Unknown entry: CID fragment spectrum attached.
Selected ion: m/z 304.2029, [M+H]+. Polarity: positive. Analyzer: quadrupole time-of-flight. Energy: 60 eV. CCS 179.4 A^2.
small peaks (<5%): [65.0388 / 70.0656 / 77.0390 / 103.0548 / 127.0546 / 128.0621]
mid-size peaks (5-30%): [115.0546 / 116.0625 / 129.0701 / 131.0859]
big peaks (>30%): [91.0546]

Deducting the [M+H]+ adduct from the precursor gives 304.2029 - 1.0073 = 303.1956 Da.
Against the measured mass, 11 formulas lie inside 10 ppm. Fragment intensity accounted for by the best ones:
C10H25N9S +0.9 ppm, 62%
C17H25N3O2 +3.1 ppm, 100%
C10H22FN9O +8.2 ppm, 76%
C12H23F2N7 -8.8 ppm, 76%
Fragment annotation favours C17H25N3O2, with a +3.1 ppm error and RDBE of 7.
With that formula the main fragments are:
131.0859 C10H11+, loss of C7H15N3O2
129.0701 C10H9+, loss of C7H17N3O2
128.0621 C10H8+, loss of C7H18N3O2
116.0625 C9H8+, loss of C8H18N3O2
115.0546 C9H7+, loss of C8H19N3O2
103.0548 C8H7+, loss of C9H19N3O2
91.0546 C7H7+, loss of C10H19N3O2; benzyl/tropylium
Hit: 3-[({[cyclopropyl(phenyl)methyl]carbamoyl}methyl)amino]-3-methylbutanamide, C17H25N3O2, CC(C)(CC(N)=O)NCC(=O)NC(c1ccccc1)C1CC1
